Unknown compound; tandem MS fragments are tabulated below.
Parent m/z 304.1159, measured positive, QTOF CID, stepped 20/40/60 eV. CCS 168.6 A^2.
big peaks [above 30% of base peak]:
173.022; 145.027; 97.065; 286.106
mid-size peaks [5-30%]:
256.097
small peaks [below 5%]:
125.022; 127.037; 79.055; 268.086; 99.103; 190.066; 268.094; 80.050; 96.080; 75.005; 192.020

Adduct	[M+H]+
Formula	C14H16F3NO3
Smiles	O=C(NCC1(O)CCOCC1)c1ccc(C(F)(F)F)cc1
